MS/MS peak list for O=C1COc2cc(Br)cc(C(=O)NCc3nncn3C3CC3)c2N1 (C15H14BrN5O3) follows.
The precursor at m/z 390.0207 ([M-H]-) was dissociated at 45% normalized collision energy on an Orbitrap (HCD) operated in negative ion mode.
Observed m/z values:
<78.918, 0.620> "Br-"
<195.939, 0.063> "C7H3BrNO-"
<197.955, 1.000> "C7H5BrNO-"
<225.950, 0.748> "C8H5BrNO2-"
<238.945, 0.021> "C8H4BrN2O2-"
<362.024, 0.025> "C14H13BrN5O2-"
<390.020, 0.052> "C15H13BrN5O3-"
